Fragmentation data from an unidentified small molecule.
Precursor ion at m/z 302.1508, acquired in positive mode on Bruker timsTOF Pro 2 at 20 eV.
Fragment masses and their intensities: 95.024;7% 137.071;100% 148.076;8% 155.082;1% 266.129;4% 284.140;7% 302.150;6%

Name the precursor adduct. [M+H]+
If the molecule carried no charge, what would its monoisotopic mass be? 301.1426
Label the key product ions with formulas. 284.140 C16H18N3O2+; 266.129 C16H16N3O+; 148.076 C9H10NO+; 137.071 C7H9N2O+; 95.024 C4H3N2O+
What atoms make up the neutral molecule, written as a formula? C16H19N3O3
Detected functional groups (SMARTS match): carboxylic acid, amide, benzene ring, pyrazole
Proposed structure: c1c(CCC(=O)O)cccc1NC(=O)c1ccn(C(C)C)n1
